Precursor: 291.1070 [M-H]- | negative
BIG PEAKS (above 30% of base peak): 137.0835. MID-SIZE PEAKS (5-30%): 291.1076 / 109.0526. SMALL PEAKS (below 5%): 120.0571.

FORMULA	C14H14F2N4O
SMILES	O=C(Cc1cccc(F)c1F)NC1(c2nnc[nH]2)CCC1
NAME	2-(2,3-difluorophenyl)-N-[1-(4H-1,2,4-triazol-3-yl)cyclobutyl]acetamide
INSTRUMENT	Bruker timsTOF Pro 2
COLLISION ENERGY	20 eV
CCS	168.2
